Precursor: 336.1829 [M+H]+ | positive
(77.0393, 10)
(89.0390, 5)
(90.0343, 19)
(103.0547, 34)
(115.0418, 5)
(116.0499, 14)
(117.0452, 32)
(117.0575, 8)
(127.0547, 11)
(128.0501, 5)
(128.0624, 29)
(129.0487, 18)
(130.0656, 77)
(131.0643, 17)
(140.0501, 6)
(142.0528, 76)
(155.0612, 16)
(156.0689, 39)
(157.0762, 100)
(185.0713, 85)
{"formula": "C19H21N5O", "precursor_ion": "C19H22N5O+", "fragments": "185.0713 C11H9N2O+; 157.0762 C10H9N2+; 130.0656 C9H8N+", "diagnostic_ions": "77.0393 = phenyl", "smiles": "Cc1cnn(-c2ccc(C(=O)N3CCCC(n4cccn4)C3)cc2)c1", "name": "1-[4-(4-methyl-1H-pyrazol-1-yl)benzoyl]-3-(1H-pyrazol-1-yl)piperidine", "instrument": "Bruker timsTOF Pro 2", "collision_energy": "60 eV", "ccs": "182.6"}
